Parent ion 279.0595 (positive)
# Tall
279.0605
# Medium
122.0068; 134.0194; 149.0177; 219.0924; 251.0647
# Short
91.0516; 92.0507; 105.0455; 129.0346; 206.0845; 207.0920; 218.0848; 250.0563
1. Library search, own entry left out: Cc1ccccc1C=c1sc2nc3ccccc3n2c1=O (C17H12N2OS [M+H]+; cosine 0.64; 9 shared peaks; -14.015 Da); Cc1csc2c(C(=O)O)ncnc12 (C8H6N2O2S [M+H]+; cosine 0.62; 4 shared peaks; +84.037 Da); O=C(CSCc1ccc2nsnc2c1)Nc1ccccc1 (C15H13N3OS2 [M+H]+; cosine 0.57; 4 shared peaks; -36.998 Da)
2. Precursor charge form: [M+H]+
3. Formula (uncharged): C16H10N2OS
4. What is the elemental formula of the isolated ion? C16H11N2OS+
5. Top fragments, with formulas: 251.0647 C15H11N2S+
6. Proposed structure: O=c1c(=Cc2ccccc2)sc2nc3ccccc3n12
7. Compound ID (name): 4-(phenylmethylidene)-5-thia-2,7-diazatricyclo[6.4.0.0,2,6]dodeca-1(12),6,8,10-tetraen-3-one
8. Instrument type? Bruker timsTOF Pro 2
9. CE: 20/40/60 eV combined
10. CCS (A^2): 160.1
